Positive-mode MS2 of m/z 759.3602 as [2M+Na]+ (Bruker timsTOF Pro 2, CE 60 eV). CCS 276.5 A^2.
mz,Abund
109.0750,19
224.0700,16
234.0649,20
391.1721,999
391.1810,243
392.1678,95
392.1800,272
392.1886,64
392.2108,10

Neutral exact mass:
368.1848
Empirical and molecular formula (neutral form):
C20H24N4O3
Does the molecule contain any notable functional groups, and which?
amide; lactam; benzene ring; pyrimidine
Proposed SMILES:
Cc1cc(Oc2ncccn2)ccc1NC(=O)CN1CCCCCCC1=O
